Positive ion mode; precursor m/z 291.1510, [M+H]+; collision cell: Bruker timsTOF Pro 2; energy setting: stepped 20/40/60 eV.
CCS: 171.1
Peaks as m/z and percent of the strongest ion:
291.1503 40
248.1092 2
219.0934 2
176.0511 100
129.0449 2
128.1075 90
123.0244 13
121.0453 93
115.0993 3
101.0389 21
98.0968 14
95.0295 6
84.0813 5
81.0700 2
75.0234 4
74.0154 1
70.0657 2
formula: C16H19FN2O2
smiles: CC1(C)CN(Cc2ncc(-c3ccc(F)cc3)o2)CCO1
